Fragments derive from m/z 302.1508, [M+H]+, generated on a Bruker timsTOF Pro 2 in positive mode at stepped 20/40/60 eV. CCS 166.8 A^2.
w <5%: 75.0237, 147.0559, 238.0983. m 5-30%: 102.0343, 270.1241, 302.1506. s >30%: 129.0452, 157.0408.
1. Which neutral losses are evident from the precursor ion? CH4O (methanol) to 270.1241
2. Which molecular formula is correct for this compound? C16H19N3O3
3. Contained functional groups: amide, methoxy, benzene ring, pyrrolidine
4. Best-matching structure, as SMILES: COCC1CC(OC)CN1C(=O)c1cccc2nccnc12
